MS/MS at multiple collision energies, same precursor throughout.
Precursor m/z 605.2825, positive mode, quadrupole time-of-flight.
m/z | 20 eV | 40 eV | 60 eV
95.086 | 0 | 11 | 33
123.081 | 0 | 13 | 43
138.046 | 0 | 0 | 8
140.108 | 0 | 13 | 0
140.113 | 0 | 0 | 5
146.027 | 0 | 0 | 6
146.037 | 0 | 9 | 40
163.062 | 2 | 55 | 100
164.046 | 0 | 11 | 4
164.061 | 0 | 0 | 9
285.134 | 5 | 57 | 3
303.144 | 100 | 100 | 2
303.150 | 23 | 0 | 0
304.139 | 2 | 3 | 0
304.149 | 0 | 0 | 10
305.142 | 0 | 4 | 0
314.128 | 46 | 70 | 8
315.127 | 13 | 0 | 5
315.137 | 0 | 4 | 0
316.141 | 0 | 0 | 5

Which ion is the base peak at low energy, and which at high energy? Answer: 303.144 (C15H19N4O3+) and 163.062 (C7H7N4O+), respectively.
Identify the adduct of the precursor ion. [2M+H]+. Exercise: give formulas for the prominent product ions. 303.144 C15H19N4O3+, 285.134 C15H17N4O2+, 163.062 C7H7N4O+, 146.037 C7H4N3O+, 140.108 C8H14NO+, 123.081 C8H11O+, 95.086 C7H11+. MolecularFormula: C15H18N4O3. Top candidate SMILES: CC1(NC(=O)c2ccc3[nH]nnc3c2)CCCCC1C(=O)O. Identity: 2-(1H-1,2,3-benzotriazole-5-amido)-2-methylcyclohexane-1-carboxylic acid.
